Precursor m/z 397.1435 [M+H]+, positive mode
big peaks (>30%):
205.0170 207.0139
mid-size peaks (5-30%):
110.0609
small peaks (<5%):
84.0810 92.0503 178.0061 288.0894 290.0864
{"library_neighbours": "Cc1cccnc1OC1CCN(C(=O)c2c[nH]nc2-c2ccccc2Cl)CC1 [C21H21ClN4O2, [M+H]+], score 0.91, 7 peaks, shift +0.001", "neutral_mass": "396.1353", "candidate_formulas": "C21H21ClN4O2 (+2.3 ppm), C10H20F4N6O6 (-4.6 ppm), C14H26ClFN6S2 (+7.4 ppm), C21H26ClFO2S (+9.1 ppm); 157 CHNOPSFCl formulas within 10 ppm", "formula": "C21H21ClN4O2", "fragments": "288.0894 C15H15ClN3O+, 205.0170 C10H6ClN2O+, 110.0609 C6H8NO+", "smiles": "Cc1ccc(OC2CCN(C(=O)c3c[nH]nc3-c3ccccc3Cl)CC2)nc1", "instrument": "Bruker timsTOF Pro 2", "collision_energy": "40 eV", "ccs": "184.6"}
